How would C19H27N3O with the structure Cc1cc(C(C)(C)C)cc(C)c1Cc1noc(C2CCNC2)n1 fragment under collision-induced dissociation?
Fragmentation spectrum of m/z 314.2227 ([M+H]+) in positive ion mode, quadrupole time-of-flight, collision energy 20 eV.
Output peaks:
large, 30-100%:
175.1490,314.2233
medium, 5-30%:
98.0603,161.1081,173.1080,258.1608
